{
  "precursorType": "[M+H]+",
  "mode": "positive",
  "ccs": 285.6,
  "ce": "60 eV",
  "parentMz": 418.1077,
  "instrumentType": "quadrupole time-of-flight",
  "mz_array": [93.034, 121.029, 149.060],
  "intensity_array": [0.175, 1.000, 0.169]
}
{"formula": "C19H19N3O6S", "smiles": "CCOc1ccccc1C(=O)Oc1cc(N)n(S(=O)(=O)c2ccc(OC)cc2)n1"}
